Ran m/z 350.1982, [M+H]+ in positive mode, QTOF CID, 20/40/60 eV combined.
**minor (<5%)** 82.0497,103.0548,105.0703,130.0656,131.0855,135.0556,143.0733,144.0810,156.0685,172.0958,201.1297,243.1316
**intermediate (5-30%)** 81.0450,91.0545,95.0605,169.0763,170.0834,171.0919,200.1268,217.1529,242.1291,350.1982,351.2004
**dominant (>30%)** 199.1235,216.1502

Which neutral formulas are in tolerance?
C20H23N5O (+1.9 ppm), C14H25F2N5O3 (-4.6 ppm), C17H29F2NO2S (+6.3 ppm), C16H29ClFN3O2 (-6.6 ppm); 29 CHNOPSFCl formulas within 10 ppm
Elemental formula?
C20H23N5O
To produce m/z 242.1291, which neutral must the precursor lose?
C6H8N2
Predicted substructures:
urea, benzene ring, pyridine, imidazole
Top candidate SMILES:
O=C(NCc1cccnc1)NCc1nccn1CCCc1ccccc1
Compound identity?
3-{[1-(3-phenylpropyl)-1H-imidazol-2-yl]methyl}-1-[(pyridin-3-yl)methyl]urea
